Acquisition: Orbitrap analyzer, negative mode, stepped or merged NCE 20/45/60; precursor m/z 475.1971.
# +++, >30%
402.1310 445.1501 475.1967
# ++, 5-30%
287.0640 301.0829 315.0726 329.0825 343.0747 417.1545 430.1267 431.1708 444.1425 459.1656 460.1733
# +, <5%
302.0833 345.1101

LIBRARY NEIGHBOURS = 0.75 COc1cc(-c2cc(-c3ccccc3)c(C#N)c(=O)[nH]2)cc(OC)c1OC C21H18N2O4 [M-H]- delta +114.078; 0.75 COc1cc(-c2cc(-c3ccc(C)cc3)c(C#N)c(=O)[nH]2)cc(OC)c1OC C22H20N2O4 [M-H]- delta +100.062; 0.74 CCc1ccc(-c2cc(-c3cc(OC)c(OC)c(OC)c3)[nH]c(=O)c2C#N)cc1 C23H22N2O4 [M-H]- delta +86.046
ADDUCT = [M-H]-
CANDIDATE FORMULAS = C19H33FN6O3S2 (+0.9 ppm), C22H32N6O2S2 (+3.3 ppm), C26H28N4O5 (-3.3 ppm); 120 CHNOPSFCl formulas within 5 ppm
FORMULA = C26H28N4O5
PRECURSOR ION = C26H27N4O5-
FRAGMENTS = 460.1733 C25H24N4O5-, 459.1656 C25H23N4O5-, 445.1501 C24H21N4O5-, 444.1425 C24H20N4O5-, 417.1545 C23H21N4O4-
NEUTRAL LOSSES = CH3 (a methyl radical) to 460.1733
SMILES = COCCCNC(=O)c1cc(-c2ccc(OC)c(OC)c2)nc2n[nH]c(-c3ccc(OC)cc3)c12
